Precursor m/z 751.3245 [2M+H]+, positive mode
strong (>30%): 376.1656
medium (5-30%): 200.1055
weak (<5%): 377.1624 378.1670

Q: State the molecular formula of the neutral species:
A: C22H21N3O3
Q: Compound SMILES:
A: CC(C)(C)c1ccc2cc(C(=O)OCc3cc(=O)n4ccccc4n3)[nH]c2c1
Q: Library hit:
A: {4-oxo-4H-pyrido[1,2-a]pyrimidin-2-yl}methyl 6-tert-butyl-1H-indole-2-carboxylate
Q: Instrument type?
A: Bruker timsTOF Pro 2
Q: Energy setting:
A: 40 eV
Q: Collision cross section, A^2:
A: 264.2
